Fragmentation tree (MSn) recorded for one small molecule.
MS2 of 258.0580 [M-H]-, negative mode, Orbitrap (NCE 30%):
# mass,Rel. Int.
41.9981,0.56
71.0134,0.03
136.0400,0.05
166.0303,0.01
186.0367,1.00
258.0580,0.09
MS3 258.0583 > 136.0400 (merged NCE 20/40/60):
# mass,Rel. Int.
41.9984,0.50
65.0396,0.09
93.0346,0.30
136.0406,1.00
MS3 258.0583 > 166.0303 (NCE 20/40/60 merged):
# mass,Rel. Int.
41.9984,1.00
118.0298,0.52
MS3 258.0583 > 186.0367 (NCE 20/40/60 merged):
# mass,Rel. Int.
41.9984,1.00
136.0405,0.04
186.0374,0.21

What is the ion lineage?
C11H10F2NO4- -(C4H4F2O2)-> C7H6NO2-
C11H10F2NO4- -(C3H4O2)-> C8H6F2NO2-
Formula: C11H11F2NO4
Name: 3-{[3-(difluoromethoxy)phenyl]formamido}propanoic acid
Smiles: O=C(O)CCNC(=O)c1cccc(OC(F)F)c1
